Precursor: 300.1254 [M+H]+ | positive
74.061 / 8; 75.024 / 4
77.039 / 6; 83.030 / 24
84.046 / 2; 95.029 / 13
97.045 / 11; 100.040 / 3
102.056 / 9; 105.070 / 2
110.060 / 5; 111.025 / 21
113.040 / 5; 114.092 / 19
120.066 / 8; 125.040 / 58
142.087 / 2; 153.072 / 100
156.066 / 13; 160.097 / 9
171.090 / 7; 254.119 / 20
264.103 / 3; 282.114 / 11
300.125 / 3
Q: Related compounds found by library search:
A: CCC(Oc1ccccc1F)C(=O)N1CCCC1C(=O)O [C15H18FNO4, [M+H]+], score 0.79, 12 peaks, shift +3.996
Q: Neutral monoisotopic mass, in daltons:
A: 299.1169
Q: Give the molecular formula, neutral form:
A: C14H18FNO5
Q: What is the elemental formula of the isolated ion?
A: C14H19FNO5+
Q: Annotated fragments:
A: 254.119 C13H17FNO3+, 153.072 C9H10FO+, 125.040 C7H6FO+, 114.092 C6H12NO+, 111.025 C6H4FO+, 97.045 C6H6F+, 95.029 C6H4F+, 83.030 C5H4F+
Q: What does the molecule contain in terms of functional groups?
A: carboxylic acid, amide, alcohol, benzene ring, aryl fluoride
Q: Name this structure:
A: (2S,3R)-2-[2-(2-fluorophenoxy)butanamido]-3-hydroxybutanoic acid
Q: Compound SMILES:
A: CCC(Oc1ccccc1F)C(=O)NC(C(=O)O)C(C)O
Q: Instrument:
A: Bruker timsTOF Pro 2
Q: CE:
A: 20/40/60 eV combined
